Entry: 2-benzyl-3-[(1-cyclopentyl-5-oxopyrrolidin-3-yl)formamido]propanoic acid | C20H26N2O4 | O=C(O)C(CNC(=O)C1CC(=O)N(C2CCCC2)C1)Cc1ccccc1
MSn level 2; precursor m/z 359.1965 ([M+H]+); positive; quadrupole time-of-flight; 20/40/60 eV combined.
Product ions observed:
Ion m/z,rel_int
69.0705,3
84.0452,10
91.0548,16
98.0970,100
100.0399,4
112.0399,8
115.0548,34
117.0704,83
129.0664,23
133.0653,4
145.0652,63
180.1022,3
197.1291,4
198.1130,2
244.0975,12
262.1082,17
273.1242,22
291.1349,7
341.1869,16
359.1972,66
